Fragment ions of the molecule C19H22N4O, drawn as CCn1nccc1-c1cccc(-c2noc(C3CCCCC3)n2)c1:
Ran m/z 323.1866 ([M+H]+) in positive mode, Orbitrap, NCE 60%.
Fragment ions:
# tall (30-100%)
83.0854 [C6H11+] 55.0541 [C4H7+]
# medium (5-30%)
214.0977 213.1138 [C12H13N4+] 198.1027 186.0663 185.0823 [C10H9N4+] 170.0714
